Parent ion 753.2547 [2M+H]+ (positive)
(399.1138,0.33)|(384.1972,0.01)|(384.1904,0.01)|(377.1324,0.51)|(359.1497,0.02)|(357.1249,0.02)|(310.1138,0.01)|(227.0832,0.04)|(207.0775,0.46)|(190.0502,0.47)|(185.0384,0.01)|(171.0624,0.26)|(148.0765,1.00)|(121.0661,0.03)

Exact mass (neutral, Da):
376.1235
So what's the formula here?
C19H18F2N2O4
What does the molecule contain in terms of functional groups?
amide; carbamate; benzene ring
Tentative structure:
CC(NC(=O)c1cccc(N2CCOC2=O)c1)c1ccccc1OC(F)F
Instrument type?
Bruker timsTOF Pro 2
Collision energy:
40 eV
CCS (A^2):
257.2
